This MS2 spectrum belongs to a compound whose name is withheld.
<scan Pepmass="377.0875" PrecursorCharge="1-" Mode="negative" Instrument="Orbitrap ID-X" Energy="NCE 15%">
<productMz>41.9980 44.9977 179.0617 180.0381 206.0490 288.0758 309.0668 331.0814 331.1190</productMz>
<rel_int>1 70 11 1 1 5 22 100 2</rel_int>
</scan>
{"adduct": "[M+HCOO]-", "formula": "C13H12F4N4O2", "smiles": "Cn1c(C(F)(F)F)nn(CC(=O)NCc2ccc(F)cc2)c1=O"}
